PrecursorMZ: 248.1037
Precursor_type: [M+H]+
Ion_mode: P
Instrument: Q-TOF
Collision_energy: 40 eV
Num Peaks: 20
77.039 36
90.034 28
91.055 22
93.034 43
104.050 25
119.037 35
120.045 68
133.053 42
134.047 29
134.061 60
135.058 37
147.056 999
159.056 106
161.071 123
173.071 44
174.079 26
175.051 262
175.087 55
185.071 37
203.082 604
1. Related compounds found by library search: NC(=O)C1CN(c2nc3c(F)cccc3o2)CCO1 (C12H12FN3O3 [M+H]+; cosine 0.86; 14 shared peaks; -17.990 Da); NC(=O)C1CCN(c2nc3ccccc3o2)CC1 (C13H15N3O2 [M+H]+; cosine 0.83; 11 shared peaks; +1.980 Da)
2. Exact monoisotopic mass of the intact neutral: 247.0957
3. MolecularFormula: C12H13N3O3
4. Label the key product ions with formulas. 203.082 C11H11N2O2+; 175.087 C10H11N2O+; 175.051 C9H7N2O2+; 173.071 C10H9N2O+; 161.071 C9H9N2O+; 159.056 C9H7N2O+; 147.056 C8H7N2O+; 120.045 C7H6NO+
5. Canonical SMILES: NC(=O)C1CN(c2nc3ccccc3o2)CCO1
